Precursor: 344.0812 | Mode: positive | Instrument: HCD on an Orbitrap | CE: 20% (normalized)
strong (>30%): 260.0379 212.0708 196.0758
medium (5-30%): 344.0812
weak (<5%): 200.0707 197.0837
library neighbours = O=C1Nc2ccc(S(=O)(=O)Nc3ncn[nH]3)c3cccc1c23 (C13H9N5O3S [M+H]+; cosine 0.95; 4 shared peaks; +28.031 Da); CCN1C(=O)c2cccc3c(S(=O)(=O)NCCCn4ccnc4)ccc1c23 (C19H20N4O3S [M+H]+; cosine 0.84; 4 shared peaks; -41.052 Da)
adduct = [M+H]+
neutral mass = 343.0739
candidate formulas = C15H13N5O3S (0.0 ppm), C10H16F2N3O6P (-1.6 ppm), C12H17ClF3N3OS (+1.8 ppm); 47 CHNOPSFCl formulas within 5 ppm
formula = C15H13N5O3S
smiles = CCN1C(=O)c2cccc3c(S(=O)(=O)Nc4ncn[nH]4)ccc1c23
